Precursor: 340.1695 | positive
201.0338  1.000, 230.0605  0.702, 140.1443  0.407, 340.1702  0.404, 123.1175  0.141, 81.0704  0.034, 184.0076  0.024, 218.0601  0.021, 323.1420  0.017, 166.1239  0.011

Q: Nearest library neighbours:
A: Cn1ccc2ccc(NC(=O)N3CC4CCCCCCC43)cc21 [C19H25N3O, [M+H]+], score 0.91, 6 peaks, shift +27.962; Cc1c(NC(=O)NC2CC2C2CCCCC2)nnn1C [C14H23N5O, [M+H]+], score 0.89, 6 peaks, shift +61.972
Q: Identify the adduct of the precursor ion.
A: [M+H]+
Q: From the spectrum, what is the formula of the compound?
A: C16H25N3O3S
Q: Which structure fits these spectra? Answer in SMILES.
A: Cc1[nH]c(C(=O)N2CC3(CCC3)C2C(C)C)c(C)c1S(N)(=O)=O
Q: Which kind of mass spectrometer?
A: Bruker timsTOF Pro 2
Q: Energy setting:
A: 20 eV
Q: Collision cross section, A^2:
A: 184.4
